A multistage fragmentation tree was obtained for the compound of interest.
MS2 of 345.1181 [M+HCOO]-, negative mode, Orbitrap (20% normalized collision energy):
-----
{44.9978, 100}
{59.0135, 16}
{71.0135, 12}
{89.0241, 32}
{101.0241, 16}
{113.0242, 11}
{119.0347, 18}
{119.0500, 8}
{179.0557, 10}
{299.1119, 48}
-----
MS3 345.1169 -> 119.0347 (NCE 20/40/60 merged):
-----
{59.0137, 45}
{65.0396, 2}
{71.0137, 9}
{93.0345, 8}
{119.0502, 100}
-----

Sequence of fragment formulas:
C15H21O9- -(C11H14O5)-> C4H7O4-
- Write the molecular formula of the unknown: C14H20O7
- Structure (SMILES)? OCC1OC(OCCc2ccc(O)cc2)C(O)C(O)C1O
- So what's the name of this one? Salidroside
- Which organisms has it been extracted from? Rhodiola rosea, Rhodiola sachalinensis, Rhodiola quadrifida, among others
